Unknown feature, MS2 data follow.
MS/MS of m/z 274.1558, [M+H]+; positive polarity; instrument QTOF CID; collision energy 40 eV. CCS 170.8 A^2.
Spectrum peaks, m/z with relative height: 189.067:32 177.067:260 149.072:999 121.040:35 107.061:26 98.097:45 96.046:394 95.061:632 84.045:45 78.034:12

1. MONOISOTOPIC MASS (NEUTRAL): 273.1477
2. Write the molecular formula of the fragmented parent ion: C15H20N3O2+
3. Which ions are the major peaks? 177.067 C9H9N2O2+; 149.072 C8H9N2O+; 98.097 C6H12N+; 96.046 C5H6NO+; 95.061 C5H7N2+
4. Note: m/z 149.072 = C8H9N2O+
5. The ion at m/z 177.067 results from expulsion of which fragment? C6H11N
6. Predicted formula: C15H19N3O2
7. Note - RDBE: 8
8. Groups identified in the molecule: amide, lactam, pyridine
9. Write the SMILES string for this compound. O=C(Nc1ccncc1)C1CC(=O)N(C2CCCC2)C1
